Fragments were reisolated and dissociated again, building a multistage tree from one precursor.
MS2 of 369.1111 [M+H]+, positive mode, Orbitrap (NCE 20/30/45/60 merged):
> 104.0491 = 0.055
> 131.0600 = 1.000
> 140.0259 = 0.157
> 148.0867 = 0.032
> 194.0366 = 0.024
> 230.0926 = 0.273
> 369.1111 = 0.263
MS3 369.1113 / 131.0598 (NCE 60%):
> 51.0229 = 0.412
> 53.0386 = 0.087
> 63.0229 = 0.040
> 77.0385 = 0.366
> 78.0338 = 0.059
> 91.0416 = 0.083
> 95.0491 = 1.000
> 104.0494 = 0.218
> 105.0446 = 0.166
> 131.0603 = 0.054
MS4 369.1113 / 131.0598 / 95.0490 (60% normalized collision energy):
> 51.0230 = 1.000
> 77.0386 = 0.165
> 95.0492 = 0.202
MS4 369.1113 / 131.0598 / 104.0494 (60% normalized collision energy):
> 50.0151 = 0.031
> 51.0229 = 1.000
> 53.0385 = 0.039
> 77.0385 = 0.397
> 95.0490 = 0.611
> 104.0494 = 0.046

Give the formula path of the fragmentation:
C19H18ClN4O2+, minus C11H11ClN2O2 gives C8H7N2+, minus CHN gives C7H6N+
1. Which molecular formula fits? C19H17ClN4O2
2. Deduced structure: O=C(NCc1nc2ccccc2[nH]1)C1CC(=O)N(c2ccc(Cl)cc2)C1
